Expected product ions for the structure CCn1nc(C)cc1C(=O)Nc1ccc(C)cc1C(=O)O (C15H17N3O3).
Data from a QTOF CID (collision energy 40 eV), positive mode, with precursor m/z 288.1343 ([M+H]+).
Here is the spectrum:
104.050 5
106.066 3
109.041 100
134.061 7
137.072 5
160.040 21
242.093 9
